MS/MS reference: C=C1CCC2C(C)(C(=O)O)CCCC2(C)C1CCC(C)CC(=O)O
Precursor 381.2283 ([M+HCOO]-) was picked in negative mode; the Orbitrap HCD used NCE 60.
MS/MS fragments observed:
335.220:100 317.210:12 291.231:2 275.200:4 44.998:7
